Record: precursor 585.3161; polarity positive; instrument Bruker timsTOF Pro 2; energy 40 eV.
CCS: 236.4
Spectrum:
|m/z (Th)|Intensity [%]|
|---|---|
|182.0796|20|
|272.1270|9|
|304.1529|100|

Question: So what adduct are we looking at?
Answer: [2M+Na]+
Question: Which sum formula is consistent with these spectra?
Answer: C15H23NO4
Question: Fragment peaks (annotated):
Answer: 304.1529 C15H23NNaO4+; 182.0796 C7H13NNaO3+
Question: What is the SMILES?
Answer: COCC1(C(=O)O)CCCN1C(=O)C=C1CCCCC1
